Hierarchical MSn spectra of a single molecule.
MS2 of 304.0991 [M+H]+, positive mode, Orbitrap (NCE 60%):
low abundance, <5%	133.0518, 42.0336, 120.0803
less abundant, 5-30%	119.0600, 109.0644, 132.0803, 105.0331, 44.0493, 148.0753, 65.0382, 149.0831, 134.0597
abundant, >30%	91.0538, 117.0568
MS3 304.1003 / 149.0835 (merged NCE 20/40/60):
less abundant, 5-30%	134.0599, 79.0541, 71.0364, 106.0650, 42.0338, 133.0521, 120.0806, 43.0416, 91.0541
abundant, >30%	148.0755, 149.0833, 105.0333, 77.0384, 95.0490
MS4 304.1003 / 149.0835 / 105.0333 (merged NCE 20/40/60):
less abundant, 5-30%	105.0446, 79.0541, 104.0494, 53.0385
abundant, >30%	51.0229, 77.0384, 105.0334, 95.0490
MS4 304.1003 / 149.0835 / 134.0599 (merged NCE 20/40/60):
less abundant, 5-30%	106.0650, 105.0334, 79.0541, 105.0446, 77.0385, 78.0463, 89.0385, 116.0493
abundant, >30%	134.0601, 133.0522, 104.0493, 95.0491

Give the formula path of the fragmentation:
C16H18NO3S+, minus C7H7O2S gives C9H11NO+, minus C2H6N gives C7H5O+
C16H18NO3S+, minus C7H7O2S gives C9H11NO+, minus CH3 gives C8H8NO+
Q: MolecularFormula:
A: C16H17NO3S
Q: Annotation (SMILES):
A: Cc1ccc(S(=O)(=O)N(C)CC(=O)c2ccccc2)cc1
